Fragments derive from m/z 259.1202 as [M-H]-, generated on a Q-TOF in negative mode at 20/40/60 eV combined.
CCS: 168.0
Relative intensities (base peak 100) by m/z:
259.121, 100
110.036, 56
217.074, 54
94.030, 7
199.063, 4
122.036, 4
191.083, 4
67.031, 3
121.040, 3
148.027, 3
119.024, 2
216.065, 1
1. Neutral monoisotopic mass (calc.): 260.1273
2. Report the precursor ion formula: C13H15N4O2-
3. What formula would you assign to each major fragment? 217.074 C10H9N4O2-; 199.063 C10H7N4O-; 122.036 C5H4N3O-; 110.036 C4H4N3O-; 94.030 C5H4NO-
4. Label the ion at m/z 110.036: C4H4N3O-
5. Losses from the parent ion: C3H6 (propene) to 217.074
6. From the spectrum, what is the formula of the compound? C13H16N4O2
7. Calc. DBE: 8
8. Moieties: amide; pyridine; pyrazole
9. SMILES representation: CC(C)Oc1ncccc1CNC(=O)c1cc[nH]n1
